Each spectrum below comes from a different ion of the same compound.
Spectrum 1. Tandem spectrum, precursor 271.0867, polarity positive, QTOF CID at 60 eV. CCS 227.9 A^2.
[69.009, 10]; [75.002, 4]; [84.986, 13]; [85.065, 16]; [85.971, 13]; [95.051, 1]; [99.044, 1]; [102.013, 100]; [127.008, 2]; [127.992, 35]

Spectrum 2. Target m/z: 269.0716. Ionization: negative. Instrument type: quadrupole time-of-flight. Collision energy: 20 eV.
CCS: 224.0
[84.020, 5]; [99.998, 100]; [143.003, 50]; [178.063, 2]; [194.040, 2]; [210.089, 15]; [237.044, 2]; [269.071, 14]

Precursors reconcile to 270.0794 from 271.0867 as [M+H]+; 270.0789 from 269.0716 as [M-H]-.
Formula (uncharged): C10H14N4O3S
Major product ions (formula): from the [M+H]+ precursor, 127.992 C3H2N3OS+; 102.013 C2H4N3S+; 85.065 C5H9O+; 84.986 C2HN2S+
Top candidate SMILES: COC(=O)CC1(NC(=O)Nc2nncs2)CCC1
